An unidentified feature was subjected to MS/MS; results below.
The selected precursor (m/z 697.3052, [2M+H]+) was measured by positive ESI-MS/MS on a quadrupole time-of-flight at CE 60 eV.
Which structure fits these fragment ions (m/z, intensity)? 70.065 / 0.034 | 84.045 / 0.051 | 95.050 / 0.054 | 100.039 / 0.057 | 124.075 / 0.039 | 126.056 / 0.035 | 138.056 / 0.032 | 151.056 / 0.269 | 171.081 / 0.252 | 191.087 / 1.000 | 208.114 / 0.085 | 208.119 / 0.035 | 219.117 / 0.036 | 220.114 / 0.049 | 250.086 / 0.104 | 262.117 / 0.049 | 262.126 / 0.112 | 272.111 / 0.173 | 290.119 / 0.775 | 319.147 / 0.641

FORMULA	C18H21FN2O4
SMILES	O=C(NCCc1cc(F)cc2c1OCOC2)C1CC(=O)N(C2CC2)C1
NAME	1-cyclopropyl-N-[2-(6-fluoro-2,4-dihydro-1,3-benzodioxin-8-yl)ethyl]-5-oxopyrrolidine-3-carboxamide
